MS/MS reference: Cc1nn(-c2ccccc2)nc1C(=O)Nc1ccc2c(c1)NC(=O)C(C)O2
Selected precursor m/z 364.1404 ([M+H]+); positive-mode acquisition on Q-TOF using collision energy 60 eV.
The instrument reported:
[65.040, 44] C5H5+;
[77.039, 533] C6H5+;
[89.039, 59] C7H5+;
[90.034, 218] C6H4N+;
[103.055, 251] C8H7+;
[105.045, 22] C6H5N2+;
[106.066, 29] C7H8N+;
[117.045, 999] C7H5N2+;
[130.066, 71] C9H8N+;
[186.067, 696] C10H8N3O+
